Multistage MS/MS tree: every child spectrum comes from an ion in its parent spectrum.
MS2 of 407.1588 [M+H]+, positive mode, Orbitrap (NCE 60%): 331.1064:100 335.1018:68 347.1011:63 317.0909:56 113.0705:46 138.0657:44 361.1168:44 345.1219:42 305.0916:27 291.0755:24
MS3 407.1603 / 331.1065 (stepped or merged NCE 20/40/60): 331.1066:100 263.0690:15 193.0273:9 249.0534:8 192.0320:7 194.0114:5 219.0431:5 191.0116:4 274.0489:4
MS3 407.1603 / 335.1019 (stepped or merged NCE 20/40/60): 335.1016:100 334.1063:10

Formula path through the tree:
C18H24ClN6O3+, minus C3H8O2 gives C15H16ClN6O+
C18H24ClN6O3+, minus C4H8O gives C14H16ClN6O2+
1. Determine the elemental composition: C18H23ClN6O3
2. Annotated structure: COc1ccc(Cl)cc1Nc1nc(N2CCOCC2)nc(N2CCOCC2)n1
